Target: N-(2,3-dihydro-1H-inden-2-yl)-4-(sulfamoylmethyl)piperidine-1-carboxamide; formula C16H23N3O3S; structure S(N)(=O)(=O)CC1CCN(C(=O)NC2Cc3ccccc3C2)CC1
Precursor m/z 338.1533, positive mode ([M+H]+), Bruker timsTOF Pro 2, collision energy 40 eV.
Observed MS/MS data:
strong (>30%): 98.097 [C6H12N+] 117.071 [C9H9+] 162.059 [C6H12NO2S+] 179.086
medium (5-30%): 81.071 [C6H9+] 82.066 [C5H8N+] 106.066 [C7H8N+] 115.055 [C9H7+] 124.077 [C7H10NO+] 205.065
weak (<5%): 79.056 [C6H7+] 95.050 [C6H7O+] 114.092 [C6H12NO+] 188.038 [C7H10NO3S+]
Ion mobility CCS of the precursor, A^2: 177.8
